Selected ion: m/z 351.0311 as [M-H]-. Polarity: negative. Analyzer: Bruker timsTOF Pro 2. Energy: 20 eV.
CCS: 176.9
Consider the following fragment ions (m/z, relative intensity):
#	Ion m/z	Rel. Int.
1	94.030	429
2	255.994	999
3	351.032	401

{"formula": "C16H14Cl2N2O3", "precursor_ion": "C16H13Cl2N2O3-", "fragments": "255.994 C11H8Cl2NO2-; 94.030 C5H4NO-", "rdbe": "10", "smiles": "c1(OC2CCN(C(=O)c3c(O)cc(Cl)cc3Cl)C2)cccnc1"}
